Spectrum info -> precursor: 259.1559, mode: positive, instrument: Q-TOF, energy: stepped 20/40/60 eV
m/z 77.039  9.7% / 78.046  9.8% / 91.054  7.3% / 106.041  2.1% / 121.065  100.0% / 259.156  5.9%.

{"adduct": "[M+H]+", "formula": "C14H18N4O", "precursor_ion": "C14H19N4O+", "diagnostic_ions": "121.065 = methoxybenzyl, 91.054 = benzyl/tropylium, 77.039 = phenyl", "smiles": "COc1ccc(CNc2nnc(C3CC3)n2C)cc1"}
